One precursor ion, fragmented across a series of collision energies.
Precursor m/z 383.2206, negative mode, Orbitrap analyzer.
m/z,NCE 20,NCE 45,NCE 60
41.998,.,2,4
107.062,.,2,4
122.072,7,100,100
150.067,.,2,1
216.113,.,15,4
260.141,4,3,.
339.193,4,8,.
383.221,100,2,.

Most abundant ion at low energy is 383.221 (C20H27N6O2-); at high energy it is 122.072 (C6H8N3-).
{"adduct": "[M-H]-", "formula": "C20H28N6O2", "smiles": "CC1Cc2c(C(=O)N3CCC(n4nnc5c4CCCC5)CC3)n[nH]c2C(C)O1"}
